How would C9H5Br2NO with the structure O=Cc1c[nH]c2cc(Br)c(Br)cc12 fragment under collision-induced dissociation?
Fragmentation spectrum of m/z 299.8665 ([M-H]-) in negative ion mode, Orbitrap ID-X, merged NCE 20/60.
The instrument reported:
78.9182:0.816 142.0290:0.039 219.9394:0.093 220.9472:0.053 299.8663:1.000
